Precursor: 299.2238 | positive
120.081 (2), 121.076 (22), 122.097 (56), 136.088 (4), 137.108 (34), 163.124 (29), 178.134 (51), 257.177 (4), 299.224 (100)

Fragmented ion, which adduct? [M+H]+. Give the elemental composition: C18H26N4. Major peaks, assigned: 178.134 C10H16N3+; 137.108 C8H13N2+; 122.097 C8H12N+. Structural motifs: secondary amine, pyridine, pyrazole. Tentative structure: C1(NCc2ccc(CC)nc2)CCCc2cnn(C(C)C)c21. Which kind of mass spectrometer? Bruker timsTOF Pro 2. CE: 20 eV. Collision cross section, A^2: 168.7.
